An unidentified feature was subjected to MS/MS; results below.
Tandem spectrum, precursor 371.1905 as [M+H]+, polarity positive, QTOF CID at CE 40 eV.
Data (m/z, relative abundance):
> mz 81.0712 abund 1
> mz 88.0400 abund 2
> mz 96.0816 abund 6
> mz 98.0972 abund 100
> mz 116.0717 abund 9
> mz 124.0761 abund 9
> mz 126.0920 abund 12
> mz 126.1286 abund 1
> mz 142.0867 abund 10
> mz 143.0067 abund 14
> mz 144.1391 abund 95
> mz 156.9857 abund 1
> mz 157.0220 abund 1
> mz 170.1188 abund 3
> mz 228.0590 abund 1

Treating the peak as [M+H]+ leaves a neutral of 371.1905 - 1.0073 = 370.1832 Da.
Exam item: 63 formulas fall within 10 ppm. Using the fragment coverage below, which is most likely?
C14H25F3N4O4 +1.2 ppm, 95%
C19H28ClFN2O2 +2.4 ppm, 96%
C18H28FN2O3P +2.9 ppm, 96%
C12H30N6O3S2 +3.1 ppm, 93%
C11H26N6O8 +5.4 ppm, 92%
Coverage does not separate C19H28ClFN2O2 from C18H28FN2O3P; the formula is C19H28ClFN2O2 (+2.4 ppm, RDBE 6).
Major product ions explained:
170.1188 C9H16NO2+, loss of C10H13ClFN
144.1391 C8H18NO+, loss of C11H11ClFNO
142.0867 C7H12NO2+, loss of C12H17ClFN
126.0920 C7H12NO+, loss of C12H17ClFNO
124.0761 C7H10NO+, loss of C12H19ClFNO
98.0972 C6H12N+, loss of C13H17ClFNO2
96.0816 C6H10N+, loss of C13H19ClFNO2
Bond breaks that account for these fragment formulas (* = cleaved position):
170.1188 *C(=O)N1CCCC(COCC)C1
144.1391 *N1CCCC(COCC)C1
142.0867 *OCC1CCCN(C(*)=O)C1
124.0761 *CC1CCCN(C(*)=O)C1
Formula C19H28ClFN2O2 - structure C1CCN(C(=O)NCC(C)(C)c2cccc(Cl)c2F)CC1COCC.
